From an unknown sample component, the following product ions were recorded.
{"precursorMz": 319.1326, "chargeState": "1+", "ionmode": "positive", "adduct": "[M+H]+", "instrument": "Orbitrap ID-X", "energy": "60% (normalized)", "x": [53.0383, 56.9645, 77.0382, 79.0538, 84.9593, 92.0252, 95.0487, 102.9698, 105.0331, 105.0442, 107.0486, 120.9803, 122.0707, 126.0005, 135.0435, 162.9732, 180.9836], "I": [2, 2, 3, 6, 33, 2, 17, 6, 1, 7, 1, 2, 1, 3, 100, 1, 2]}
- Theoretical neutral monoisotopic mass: 318.1256
- What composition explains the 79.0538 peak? C6H7+
- Identify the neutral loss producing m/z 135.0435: C13H12O
- Identify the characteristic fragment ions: 135.0435 = methylenedioxybenzyl or methoxybenzoyl, 77.0382 = phenyl
- Assigned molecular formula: C21H18O3
- Which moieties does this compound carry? ester, methoxy, benzene ring
- Identify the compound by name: 4'-methyl[1,1'-biphenyl]-4-yl 2-methoxybenzoate
- Propose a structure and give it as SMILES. COc1ccccc1C(=O)Oc1ccc(-c2ccc(C)cc2)cc1
